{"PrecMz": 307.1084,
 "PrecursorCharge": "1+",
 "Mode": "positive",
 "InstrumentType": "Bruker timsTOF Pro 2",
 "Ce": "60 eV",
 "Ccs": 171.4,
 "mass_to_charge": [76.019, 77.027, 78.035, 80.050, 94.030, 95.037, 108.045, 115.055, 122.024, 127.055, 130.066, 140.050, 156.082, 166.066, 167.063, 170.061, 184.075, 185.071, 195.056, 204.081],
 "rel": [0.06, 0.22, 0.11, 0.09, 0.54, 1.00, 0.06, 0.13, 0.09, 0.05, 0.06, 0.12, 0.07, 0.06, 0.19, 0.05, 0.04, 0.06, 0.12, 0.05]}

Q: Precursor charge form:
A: [M+H]+
Q: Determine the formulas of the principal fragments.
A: 195.056 C12H7N2O+; 167.063 C11H7N2+; 95.037 C5H5NO+; 94.030 C5H4NO+; 77.027 C5H3N+
Q: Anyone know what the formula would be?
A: C18H14N2O3
Q: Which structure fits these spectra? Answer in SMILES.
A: O=C(Nc1ccccc1Oc1ccccc1)c1cc[nH]c(=O)c1
